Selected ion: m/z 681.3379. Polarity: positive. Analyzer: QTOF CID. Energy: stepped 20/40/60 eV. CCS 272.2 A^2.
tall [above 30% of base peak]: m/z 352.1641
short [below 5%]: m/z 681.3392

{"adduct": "[2M+Na]+", "formula": "C18H23N3O3", "precursor_ion": "C36H46N6NaO6+"}
